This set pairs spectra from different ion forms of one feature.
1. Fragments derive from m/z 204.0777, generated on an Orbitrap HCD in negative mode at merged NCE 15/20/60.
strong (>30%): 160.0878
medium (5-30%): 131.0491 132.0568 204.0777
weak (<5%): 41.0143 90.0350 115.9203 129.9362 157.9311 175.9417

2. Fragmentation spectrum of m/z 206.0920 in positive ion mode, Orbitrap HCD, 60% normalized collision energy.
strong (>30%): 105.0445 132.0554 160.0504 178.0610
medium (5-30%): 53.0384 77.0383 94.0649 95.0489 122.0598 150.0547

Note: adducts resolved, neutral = 205.0850 from 204.0777 as [M-H]-; 205.0847 from 206.0920 as [M+H]+.
Formula	C10H11N3O2
Fragments	from the [M+H]+ precursor, 178.0610 C8H8N3O2+; 160.0504 C8H6N3O+; 132.0554 C7H6N3+
Smiles	c1(C)nc2c(cnn2CC)cc1C(=O)O
